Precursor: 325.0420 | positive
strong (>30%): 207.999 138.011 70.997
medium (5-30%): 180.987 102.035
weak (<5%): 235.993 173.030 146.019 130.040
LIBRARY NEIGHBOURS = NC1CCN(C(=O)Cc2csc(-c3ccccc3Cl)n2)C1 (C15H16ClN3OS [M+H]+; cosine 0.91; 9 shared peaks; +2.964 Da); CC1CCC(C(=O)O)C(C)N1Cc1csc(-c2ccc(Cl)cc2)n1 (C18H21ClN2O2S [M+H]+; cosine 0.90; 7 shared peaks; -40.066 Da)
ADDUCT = [M+H]+
CANDIDATE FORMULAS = C11H8N4O8 (+1.6 ppm), C8H15ClF2N2O5S (-3.4 ppm), C14H13ClN2O3S (+3.6 ppm), C9H18Cl2O8 (-9.7 ppm); 114 CHNOPSFCl formulas within 10 ppm
FORMULA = C14H13ClN2O3S
SMILES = O=C(O)CCNC(=O)Cc1csc(-c2ccccc2Cl)n1
INSTRUMENT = Bruker timsTOF Pro 2
COLLISION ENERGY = 60 eV
CCS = 173.7
